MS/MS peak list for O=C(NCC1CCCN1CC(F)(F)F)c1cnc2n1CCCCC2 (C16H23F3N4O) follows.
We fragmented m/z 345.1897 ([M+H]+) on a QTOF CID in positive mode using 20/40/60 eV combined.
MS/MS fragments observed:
m/z:
107.0245,110.0217,112.0375,121.0403,121.0766,136.1001,137.1078,163.0873,166.0846,180.1139,345.1906
INTENSITY:
0.021,0.020,0.024,0.057,0.068,0.029,0.066,0.470,0.108,0.049,1.000
ion:
C5H3N2O+,C3H3F3N+,C3H5F3N+,C6H5N2O+,C7H9N2+,-,C8H13N2+,C9H11N2O+,C7H11F3N+,C9H14N3O+,C16H24F3N4O+
Collision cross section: 179.2
